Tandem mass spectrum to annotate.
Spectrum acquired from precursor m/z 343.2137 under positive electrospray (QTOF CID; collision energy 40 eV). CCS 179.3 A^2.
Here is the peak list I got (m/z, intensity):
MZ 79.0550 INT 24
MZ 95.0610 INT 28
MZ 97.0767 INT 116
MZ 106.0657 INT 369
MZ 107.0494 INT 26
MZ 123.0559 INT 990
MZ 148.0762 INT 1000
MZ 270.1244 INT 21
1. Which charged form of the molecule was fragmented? [M+H]+
2. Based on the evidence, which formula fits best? C19H26N4O2
3. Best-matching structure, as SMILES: N(C(C)=O)c1cccc(CNC(=O)c2cnn(C(C)(C)C)c2CC)c1
